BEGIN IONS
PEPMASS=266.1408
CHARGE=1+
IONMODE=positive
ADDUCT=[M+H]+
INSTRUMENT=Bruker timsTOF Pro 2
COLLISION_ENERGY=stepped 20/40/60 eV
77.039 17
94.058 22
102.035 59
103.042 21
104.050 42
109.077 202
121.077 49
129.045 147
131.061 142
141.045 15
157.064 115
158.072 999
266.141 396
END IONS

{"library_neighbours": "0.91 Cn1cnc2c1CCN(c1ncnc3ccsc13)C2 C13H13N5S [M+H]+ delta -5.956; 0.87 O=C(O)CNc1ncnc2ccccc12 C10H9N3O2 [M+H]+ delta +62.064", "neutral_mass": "265.1327", "formula": "C15H15N5", "fragments": "158.072 C9H8N3+; 129.045 C8H5N2+; 109.077 C6H9N2+", "smiles": "Cn1cnc2c1CCN(c1ncnc3ccccc13)C2"}
